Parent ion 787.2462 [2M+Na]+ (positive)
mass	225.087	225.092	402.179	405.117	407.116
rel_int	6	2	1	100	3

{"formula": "C19H18N4O5", "smiles": "Cc1c(NC(=O)COc2ccc([N+](=O)[O-])cc2)c(=O)n(-c2ccccc2)n1C", "name": "N-(1,5-dimethyl-3-oxo-2-phenyl-2,3-dihydro-1H-pyrazol-4-yl)-2-(4-nitrophenoxy)acetamide", "instrument": "Bruker timsTOF Pro 2", "collision_energy": "60 eV", "ccs": "262.1"}
